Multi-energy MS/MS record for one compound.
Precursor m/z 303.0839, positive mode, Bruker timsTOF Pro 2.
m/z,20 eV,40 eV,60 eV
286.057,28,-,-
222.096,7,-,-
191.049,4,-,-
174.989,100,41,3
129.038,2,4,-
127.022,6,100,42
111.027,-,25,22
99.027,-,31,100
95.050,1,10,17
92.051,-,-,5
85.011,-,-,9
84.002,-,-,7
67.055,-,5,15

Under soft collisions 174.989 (C6H7O2S2+) leads; under hard collisions 99.027 (C5H7S+) leads.
ADDUCT	[M+H]+
FORMULA	C12H18N2O3S2
SMILES	Cc1cc(S(=O)(=O)NC2CCCC2C(N)=O)sc1C
